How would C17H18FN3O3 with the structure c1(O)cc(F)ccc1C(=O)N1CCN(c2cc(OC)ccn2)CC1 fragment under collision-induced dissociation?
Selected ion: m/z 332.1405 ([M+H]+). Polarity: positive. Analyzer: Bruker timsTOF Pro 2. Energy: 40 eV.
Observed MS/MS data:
picco 151.087: 100 / picco 194.129: 44 / picco 139.020: 11 / picco 125.071: 6 / picco 177.103: 6
